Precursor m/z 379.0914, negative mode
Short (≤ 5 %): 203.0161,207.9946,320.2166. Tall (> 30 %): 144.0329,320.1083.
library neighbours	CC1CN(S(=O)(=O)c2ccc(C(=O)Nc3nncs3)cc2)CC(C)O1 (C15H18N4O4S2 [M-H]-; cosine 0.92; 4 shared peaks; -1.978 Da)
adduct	[M-H]-
neutral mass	380.0977
formula	C16H20N4O3S2
smiles	CN(C1CCCCC1)S(=O)(=O)c1ccc(C(=O)Nc2nncs2)cc1
instrument	Bruker timsTOF Pro 2
collision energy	40 eV
ccs	194.4
